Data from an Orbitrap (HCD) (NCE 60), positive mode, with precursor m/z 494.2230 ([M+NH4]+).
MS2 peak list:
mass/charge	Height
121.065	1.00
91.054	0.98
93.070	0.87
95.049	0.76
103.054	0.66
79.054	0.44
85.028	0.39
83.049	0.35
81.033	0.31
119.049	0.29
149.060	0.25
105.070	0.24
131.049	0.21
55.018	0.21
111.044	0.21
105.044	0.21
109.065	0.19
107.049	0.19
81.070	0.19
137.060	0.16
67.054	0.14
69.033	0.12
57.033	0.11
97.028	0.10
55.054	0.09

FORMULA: C21H32O12
SMILES: CC(C)CC(=O)OC1OC=C(COC2OC(CO)C(O)C(O)C2O)C2C3OC3C(O)(CO)C12
NAME: Kanokoside A
MAIN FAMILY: Caprifoliaceae
